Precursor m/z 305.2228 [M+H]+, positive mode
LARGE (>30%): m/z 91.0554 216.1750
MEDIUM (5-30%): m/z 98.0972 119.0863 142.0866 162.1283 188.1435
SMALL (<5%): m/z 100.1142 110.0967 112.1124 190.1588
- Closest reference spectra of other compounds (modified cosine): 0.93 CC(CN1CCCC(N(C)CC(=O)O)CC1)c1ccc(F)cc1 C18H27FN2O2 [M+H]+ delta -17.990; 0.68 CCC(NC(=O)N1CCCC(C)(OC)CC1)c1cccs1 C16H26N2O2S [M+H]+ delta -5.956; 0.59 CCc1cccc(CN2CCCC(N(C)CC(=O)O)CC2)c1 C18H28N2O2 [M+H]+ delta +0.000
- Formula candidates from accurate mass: C11H28N8S (-0.8 ppm), C18H28N2O2 (+1.5 ppm), C16H33O3P (-4.0 ppm), C13H29ClN6 (+4.3 ppm), C17H33ClO2 (-4.6 ppm); 9 CHNOPSFCl formulas within 10 ppm
- What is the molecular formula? C18H28N2O2
- Main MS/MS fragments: 216.1750 C15H22N+, 188.1435 C13H18N+, 162.1283 C11H16N+, 142.0866 C7H12NO2+, 119.0863 C9H11+, 98.0972 C6H12N+, 91.0554 C7H7+
- Anything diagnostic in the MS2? 91.0554 = benzyl/tropylium
- Translate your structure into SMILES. C(C(=O)O)N(C)C1CCCN(CC(C)c2ccccc2)CC1
- Instrument: Bruker timsTOF Pro 2
- Energy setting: 40 eV
- Collision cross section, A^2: 170.1
